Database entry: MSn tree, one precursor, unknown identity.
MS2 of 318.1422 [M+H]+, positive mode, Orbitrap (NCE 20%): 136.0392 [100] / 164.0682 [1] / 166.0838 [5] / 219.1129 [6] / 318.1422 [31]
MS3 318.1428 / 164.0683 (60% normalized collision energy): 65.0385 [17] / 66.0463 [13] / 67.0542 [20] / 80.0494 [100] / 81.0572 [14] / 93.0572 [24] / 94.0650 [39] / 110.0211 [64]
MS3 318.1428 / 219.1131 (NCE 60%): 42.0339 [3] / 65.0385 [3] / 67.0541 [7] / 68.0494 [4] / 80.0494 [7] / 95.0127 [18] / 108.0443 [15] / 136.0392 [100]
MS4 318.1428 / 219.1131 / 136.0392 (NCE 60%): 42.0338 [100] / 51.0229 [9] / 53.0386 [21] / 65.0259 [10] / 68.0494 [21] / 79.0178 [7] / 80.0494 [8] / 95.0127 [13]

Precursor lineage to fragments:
C14H19F3N3O2+, minus C7H10N2O2 gives C7H9F3N+
C14H19F3N3O2+, minus C2H4F3N gives C12H15N2O2+, minus C5H9N gives C7H6NO2+
Formula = C14H18F3N3O2
Smiles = Cn1cc(C(=O)NC2CCN(CC(F)(F)F)CC2)ccc1=O
